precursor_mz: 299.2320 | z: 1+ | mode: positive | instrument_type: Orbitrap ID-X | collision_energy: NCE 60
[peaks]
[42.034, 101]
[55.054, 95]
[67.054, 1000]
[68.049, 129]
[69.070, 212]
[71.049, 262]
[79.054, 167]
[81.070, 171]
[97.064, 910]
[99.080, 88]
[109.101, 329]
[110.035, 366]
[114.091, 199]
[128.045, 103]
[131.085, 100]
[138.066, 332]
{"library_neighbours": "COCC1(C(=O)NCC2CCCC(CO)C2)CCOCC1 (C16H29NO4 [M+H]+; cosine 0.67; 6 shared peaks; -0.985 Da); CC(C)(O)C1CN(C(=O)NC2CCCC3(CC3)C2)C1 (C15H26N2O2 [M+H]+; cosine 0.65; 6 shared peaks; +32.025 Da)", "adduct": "[M+H]+", "formula": "C16H30N2O3", "fragments": "109.101 C8H13+, 97.064 C6H9O+, 67.054 C5H7+"}
